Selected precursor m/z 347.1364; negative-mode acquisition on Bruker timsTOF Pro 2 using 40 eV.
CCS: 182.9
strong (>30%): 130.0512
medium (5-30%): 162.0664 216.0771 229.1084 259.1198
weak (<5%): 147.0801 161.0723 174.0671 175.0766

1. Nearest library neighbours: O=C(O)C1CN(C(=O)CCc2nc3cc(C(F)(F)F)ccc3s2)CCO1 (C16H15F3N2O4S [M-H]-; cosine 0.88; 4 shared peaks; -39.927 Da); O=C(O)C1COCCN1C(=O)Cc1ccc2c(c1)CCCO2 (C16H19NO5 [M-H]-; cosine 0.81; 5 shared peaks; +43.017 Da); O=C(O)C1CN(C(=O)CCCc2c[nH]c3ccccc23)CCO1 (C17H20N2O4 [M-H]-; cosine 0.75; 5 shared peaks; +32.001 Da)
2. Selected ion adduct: [M-H]-
3. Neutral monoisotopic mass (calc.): 348.1434
4. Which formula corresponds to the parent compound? C16H20N4O5
5. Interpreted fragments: 259.1198 C13H15N4O2-; 216.0771 C11H10N3O2-; 174.0671 C9H8N3O-; 162.0664 C8H8N3O-; 130.0512 C5H8NO3-
6. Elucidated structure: Cc1nc2cc(O)nn2c(C)c1CCC(=O)N1CCOC(C(=O)O)C1
